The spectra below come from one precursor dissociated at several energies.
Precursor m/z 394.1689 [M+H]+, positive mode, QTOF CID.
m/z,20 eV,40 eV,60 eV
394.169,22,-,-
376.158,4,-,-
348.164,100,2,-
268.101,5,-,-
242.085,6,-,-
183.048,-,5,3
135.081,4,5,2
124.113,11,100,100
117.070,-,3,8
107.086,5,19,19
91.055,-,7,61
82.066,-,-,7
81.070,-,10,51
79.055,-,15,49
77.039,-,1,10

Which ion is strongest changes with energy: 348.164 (C19H26NO3S+) at the low end, 124.113 (C8H14N+) at the high end.
Fragment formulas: 348.164 C19H26NO3S+, 124.113 C8H14N+, 107.086 C8H11+, 91.055 C7H7+, 81.070 C6H9+, 79.055 C6H7+, 77.039 C6H5+
Molecular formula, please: C20H27NO5S
Annotated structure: c1(CCCS(=O)(=O)CC(=O)N2C(C(=O)O)CC3CCCCC32)ccccc1
